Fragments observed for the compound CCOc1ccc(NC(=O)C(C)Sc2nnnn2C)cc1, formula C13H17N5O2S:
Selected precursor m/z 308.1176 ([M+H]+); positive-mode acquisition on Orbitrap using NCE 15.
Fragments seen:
above 30% of base peak: 171.0335 [C5H7N4OS+], 168.0477 [C8H10NOS+] | 5-30%: 308.1181 [C13H18N5O2S+], 224.0742 [C11H14NO2S+], 192.1019 [C11H14NO2+], 70.0285 [C3H4NO+] | below 5%: 262.1012, 164.0705 [C9H10NO2+]
